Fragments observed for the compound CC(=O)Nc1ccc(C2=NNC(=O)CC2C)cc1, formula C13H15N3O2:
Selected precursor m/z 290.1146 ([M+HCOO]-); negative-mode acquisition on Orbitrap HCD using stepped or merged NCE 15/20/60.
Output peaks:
strong (>30%): 244.108 [C13H14N3O2-]
medium (5-30%): 41.998 [CNO-] 44.998 159.092 [C10H11N2-] 201.090 [C11H11N3O-]
weak (<5%): 68.001 [C2N2O-] 117.045 [C7H5N2-]
